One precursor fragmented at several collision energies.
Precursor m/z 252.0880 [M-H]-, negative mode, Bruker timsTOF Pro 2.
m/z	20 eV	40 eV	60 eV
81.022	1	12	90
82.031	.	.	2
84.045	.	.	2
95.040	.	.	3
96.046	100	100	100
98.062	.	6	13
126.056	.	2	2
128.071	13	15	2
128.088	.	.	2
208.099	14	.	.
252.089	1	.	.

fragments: 208.099 C11H14NO3-; 128.071 C6H10NO2-; 98.062 C5H8NO-; 96.046 C5H6NO-; 81.022 C4H3NO-
formula: C12H15NO5
smiles: O=C(CC1CCOC1)NCc1ccc(C(=O)O)o1
name: 5-{[2-(oxolan-3-yl)acetamido]methyl}furan-2-carboxylic acid
